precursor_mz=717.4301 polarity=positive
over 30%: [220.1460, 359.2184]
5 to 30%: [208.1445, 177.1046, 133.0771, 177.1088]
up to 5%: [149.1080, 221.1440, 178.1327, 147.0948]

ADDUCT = [2M+H]+
FORMULA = C18H26N6O2
FRAGMENTS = 359.2184 C18H27N6O2+; 220.1460 C12H18N3O+; 208.1445 C11H18N3O+; 133.0771 C8H9N2+
SMILES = CCN1C(=O)CCC(CNC(=O)c2n[nH]c(C)c2C)C1c1cnn(C)c1
INSTRUMENT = Bruker timsTOF Pro 2
COLLISION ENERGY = stepped 20/40/60 eV
CCS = 277.7
